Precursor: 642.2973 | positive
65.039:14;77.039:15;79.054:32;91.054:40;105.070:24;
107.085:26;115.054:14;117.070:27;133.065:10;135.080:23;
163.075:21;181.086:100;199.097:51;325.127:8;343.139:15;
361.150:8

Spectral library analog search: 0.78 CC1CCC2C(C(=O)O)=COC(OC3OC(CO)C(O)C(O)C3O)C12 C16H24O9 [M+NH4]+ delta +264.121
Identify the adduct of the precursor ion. [M+NH4]+
Which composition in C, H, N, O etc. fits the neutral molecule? C27H44O16
From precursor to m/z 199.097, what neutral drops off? C17H33NO12
Double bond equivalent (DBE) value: 6
So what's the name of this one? Kanokoside D
Proposed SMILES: CC(C)CC(=O)OC1OC=C(COC2OC(COC3OC(CO)C(O)C(O)C3O)C(O)C(O)C2O)C2CC(O)C(CO)C12
Predominant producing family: Caprifoliaceae
Instrument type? Orbitrap ID-X, MSn scans merged into one pseudo-MS2
Energy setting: stepped or merged NCE 15/20/40/60
